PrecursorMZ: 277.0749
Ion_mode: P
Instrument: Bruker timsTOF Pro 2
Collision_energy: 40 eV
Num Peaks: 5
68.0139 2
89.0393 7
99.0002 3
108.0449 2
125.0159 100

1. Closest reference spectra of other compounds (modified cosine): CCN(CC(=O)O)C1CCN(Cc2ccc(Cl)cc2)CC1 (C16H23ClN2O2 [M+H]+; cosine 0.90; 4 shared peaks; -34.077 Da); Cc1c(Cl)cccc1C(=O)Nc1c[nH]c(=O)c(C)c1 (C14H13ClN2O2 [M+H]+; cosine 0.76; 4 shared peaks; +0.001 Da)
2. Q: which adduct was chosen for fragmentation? [M+H]+
3. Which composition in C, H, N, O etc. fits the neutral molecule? C14H13ClN2O2
4. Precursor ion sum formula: C14H14ClN2O2+
5. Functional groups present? amide; benzene ring; aryl chloride
6. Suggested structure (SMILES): O=C(NCc1ccc(Cl)cc1)c1conc1C1CC1
